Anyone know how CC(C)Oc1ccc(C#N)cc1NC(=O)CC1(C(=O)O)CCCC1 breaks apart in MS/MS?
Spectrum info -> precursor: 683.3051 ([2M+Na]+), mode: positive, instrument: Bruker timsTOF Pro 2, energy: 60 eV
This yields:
S 30-100%: [199.0847 [C10H12N2NaO+] / 353.1480 [C18H22N2NaO4+]]
M 5-30%: [177.0532 [C8H10NaO3+] / 271.1091 / 243.1122 [C14H15N2O2+]]
W 0-5%: [241.0234]
